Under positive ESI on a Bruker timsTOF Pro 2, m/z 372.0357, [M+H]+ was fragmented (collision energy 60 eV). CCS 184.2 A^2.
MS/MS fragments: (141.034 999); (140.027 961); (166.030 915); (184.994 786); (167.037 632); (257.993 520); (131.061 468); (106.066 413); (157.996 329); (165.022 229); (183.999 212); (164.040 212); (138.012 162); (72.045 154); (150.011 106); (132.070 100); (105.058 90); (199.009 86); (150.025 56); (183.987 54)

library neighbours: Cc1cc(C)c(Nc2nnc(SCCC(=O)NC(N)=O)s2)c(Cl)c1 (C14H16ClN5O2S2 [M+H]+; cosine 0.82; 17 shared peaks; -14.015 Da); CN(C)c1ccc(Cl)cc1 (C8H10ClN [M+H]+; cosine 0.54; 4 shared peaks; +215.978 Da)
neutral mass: 371.0277
candidate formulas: C13H14ClN5O2S2 (+1.8 ppm), C9H19ClFNO7S2 (+2.4 ppm), C11H10F4N3O5P (-2.7 ppm), C9H14Cl2F3N3O5 (+5.8 ppm), C17H6N7O2P (-9.8 ppm); 161 CHNOPSFCl formulas within 10 ppm
formula: C13H14ClN5O2S2
precursor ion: C13H15ClN5O2S2+
fragments: 257.993 C9H9ClN3S2+, 184.994 C5H5N4S2+, 106.066 C7H8N+, 105.058 C7H7N+, 72.045 C3H6NO+
name: [3-({5-[(3-chloro-4-methylphenyl)amino]-1,3,4-thiadiazol-2-yl}sulfanyl)propanoyl]urea
smiles: Cc1ccc(Nc2nnc(SCCC(=O)NC(N)=O)s2)cc1Cl
